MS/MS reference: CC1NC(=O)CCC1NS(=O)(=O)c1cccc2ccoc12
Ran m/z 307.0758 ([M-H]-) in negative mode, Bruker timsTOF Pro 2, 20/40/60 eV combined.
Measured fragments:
77.9665|21
117.0344|6
132.0459|32
196.0078|84
307.0764|100
